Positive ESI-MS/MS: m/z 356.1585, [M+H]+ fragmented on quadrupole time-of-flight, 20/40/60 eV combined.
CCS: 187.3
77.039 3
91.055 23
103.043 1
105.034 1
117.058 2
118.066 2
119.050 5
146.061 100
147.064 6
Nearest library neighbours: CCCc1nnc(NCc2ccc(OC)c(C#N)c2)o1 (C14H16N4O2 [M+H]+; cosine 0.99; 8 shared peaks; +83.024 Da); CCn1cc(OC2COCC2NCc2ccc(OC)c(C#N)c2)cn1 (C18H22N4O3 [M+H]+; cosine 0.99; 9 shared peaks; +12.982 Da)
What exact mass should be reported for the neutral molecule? 355.1508
Formula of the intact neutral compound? C17H20F3N3O2
Key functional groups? amide; methoxy; secondary amine; nitrile; benzene ring; piperidine; trifluoromethyl
Annotated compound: 5-({[1-acetyl-6-(trifluoromethyl)piperidin-3-yl]amino}methyl)-2-methoxybenzonitrile
What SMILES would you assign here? COc1ccc(CNC2CCC(C(F)(F)F)N(C(C)=O)C2)cc1C#N
